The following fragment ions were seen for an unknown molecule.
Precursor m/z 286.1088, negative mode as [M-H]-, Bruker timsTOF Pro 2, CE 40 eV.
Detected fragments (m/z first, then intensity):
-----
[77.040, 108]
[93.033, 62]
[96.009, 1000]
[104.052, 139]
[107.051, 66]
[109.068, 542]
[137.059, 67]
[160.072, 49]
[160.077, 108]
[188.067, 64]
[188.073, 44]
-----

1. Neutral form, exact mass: 287.1158
2. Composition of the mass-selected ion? C16H16NO4-
3. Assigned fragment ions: 188.073 C11H10NO2-; 160.077 C10H10NO-; 137.059 C8H9O2-; 109.068 C7H9O-; 107.051 C7H7O-; 104.052 C7H6N-; 93.033 C6H5O-; 77.040 C6H5-
4. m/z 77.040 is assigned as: C6H5-
5. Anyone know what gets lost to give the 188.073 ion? C5H6O2
6. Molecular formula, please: C16H17NO4
7. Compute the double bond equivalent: 9
8. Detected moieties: carboxylic acid; amide; benzene ring; furan
9. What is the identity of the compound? 3-{[3-(5-methylfuran-2-yl)propanamido]methyl}benzoic acid
10. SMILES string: c1cc(C)oc1CCC(=O)NCc1cccc(C(=O)O)c1
